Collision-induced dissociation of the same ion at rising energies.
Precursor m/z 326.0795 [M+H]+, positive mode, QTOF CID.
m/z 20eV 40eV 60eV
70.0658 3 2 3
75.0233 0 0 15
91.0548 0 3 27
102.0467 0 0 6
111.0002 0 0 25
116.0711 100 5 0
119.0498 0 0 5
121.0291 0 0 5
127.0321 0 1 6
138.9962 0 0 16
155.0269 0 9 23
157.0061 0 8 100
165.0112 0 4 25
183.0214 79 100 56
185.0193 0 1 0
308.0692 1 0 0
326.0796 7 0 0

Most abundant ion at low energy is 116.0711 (C5H10NO2+); at high energy it is 157.0061 (C7H6ClO2+).
{"fragments": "183.0214 C9H8ClO2+, 165.0112 C9H6ClO+, 157.0061 C7H6ClO2+, 155.0269 C8H8ClO+, 138.9962 C7H4ClO+, 116.0711 C5H10NO2+, 111.0002 C6H4Cl+, 91.0548 C7H7+", "formula": "C15H16ClNO5", "smiles": "N(CC(=O)O)(C(=O)Cc1cc(Cl)c2c(c1)OCCO2)C1CC1", "name": "2-[2-(8-chloro-2,3-dihydro-1,4-benzodioxin-6-yl)-N-cyclopropylacetamido]acetic acid"}
